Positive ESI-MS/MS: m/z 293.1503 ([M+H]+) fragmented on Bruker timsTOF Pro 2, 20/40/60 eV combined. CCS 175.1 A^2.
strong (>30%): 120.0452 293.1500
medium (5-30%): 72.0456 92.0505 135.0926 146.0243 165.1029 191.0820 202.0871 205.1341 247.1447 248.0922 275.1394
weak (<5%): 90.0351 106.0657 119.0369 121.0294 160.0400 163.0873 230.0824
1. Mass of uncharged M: 292.1423
2. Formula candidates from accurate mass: C8H20N8O2S (+0.1 ppm), C15H20N2O4 (+2.5 ppm), C10H21ClN6O2 (+5.4 ppm), C14H23F2O2P (+9.1 ppm); 24 CHNOPSFCl formulas within 10 ppm
3. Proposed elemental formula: C15H20N2O4
4. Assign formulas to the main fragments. 275.1394 C15H19N2O3+; 247.1447 C14H19N2O2+; 120.0452 C7H6NO+
5. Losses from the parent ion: H2O (water) to 275.1394; CH2O2 (formic acid (or H2O + CO)) to 247.1447
6. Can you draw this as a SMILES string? CN(C)C(=O)c1ccc(NC(=O)CC(C)(C)C(=O)O)cc1
